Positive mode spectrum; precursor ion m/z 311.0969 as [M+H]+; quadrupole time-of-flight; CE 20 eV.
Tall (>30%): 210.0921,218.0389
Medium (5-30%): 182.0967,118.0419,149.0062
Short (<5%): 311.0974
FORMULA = C16H14N4OS
GROUPS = amide, thioether, benzene ring
SMILES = O=C(Nc1ccccc1)c1ccc(CSc2nnc[nH]2)cc1
